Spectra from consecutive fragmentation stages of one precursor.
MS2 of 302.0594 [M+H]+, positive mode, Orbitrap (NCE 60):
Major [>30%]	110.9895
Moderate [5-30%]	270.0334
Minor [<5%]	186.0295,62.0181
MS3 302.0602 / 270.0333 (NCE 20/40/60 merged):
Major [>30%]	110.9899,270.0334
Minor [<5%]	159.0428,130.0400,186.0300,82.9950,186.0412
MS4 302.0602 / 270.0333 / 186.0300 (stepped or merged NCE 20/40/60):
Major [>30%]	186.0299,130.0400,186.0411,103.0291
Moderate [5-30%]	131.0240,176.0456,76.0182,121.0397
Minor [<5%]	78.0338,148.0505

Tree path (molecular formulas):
C14H12N3O3S+, minus CH4O gives C13H8N3O2S+, minus C4H4S gives C9H4N3O2+
FORMULA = C14H11N3O3S
CLASS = Benzimidazoles
SMILES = COC(=O)Nc1nc2ccc(C(=O)c3cccs3)cc2[nH]1
NAME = nocodazole
